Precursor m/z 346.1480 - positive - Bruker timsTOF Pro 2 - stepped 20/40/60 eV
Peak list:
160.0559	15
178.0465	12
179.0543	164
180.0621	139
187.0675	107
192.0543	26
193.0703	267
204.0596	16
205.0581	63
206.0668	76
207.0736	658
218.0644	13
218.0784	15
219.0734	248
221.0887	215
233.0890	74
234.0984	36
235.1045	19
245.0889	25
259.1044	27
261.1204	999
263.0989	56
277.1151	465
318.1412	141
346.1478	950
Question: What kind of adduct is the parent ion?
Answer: [M+H]+
Question: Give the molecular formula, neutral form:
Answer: C17H17F2N5O
Question: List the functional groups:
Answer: alcohol; benzene ring; pyridine; pyrrolidine; aryl fluoride
Question: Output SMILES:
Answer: Cc1cc(N2CCC(O)(Cn3ccnn3)C2)c2ccc(F)c(F)c2n1
